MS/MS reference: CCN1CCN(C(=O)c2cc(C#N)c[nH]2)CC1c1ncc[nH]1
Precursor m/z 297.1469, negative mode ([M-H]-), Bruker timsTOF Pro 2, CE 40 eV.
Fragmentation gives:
strong (>30%): 91.029 [C5H3N2-] 179.130 [C9H15N4-] 107.048
medium (5-30%): 183.068 [C10H7N4-] 205.109 [C10H13N4O-] 122.072 [C6H8N3-] 196.040 297.143
weak (<5%): 81.045 [C4H5N2-] 110.071 [C5H8N3-] 90.022 [C5H2N2-] 162.067 [C8H8N3O-]
Collision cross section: 169.1
